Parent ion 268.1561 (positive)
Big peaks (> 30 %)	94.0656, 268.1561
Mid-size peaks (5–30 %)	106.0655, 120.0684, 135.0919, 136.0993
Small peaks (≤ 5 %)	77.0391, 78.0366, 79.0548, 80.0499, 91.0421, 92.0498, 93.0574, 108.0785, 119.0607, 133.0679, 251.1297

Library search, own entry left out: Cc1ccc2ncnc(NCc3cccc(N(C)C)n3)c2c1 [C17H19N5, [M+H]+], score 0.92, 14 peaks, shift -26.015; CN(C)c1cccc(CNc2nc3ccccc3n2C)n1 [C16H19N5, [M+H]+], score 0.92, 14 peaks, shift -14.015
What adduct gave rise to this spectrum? [M+H]+
Neutral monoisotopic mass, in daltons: 267.1484
Elemental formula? C15H17N5
Major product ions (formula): 136.0993 C8H12N2+, 135.0919 C8H11N2+, 120.0684 C7H8N2+, 106.0655 C7H8N+, 94.0656 C6H8N+
2D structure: CN(C)c1cccc(CNc2nc3ccccc3[nH]2)n1
Which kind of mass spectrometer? Bruker timsTOF Pro 2
CE: stepped 20/40/60 eV
CCS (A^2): 160.9
